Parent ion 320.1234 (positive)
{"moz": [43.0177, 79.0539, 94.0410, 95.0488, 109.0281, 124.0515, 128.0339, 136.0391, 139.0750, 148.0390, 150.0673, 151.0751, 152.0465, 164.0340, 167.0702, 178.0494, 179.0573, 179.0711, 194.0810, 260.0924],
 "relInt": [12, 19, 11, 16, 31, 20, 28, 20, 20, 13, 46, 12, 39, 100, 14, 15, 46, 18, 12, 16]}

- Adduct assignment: [M+H]+
- Neutral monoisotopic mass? 319.1168
- Formulas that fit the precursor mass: C12H21ClF3NO3 (-0.3 ppm), C15H17N3O5 (-2.2 ppm), C14H23FNO2PS (-3.1 ppm), C14H20F2NO3P (+3.9 ppm), C16H21N3S2 (-4.9 ppm); 20 CHNOPSFCl formulas within 5 ppm
- Which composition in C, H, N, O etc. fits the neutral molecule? C15H17N3O5
- Which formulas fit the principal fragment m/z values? 194.0810 C10H12NO3+; 179.0573 C9H9NO3+; 178.0494 C9H8NO3+; 167.0702 C9H11O3+; 151.0751 C9H11O2+; 150.0673 C9H10O2+; 148.0390 C8H6NO2+; 139.0750 C8H11O2+
- Structure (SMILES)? COc1cc(OC)c(OC)cc1C=NNC(=O)c1cc(C)on1
- Which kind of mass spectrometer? Orbitrap ID-X
- Collision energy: 60% (normalized)
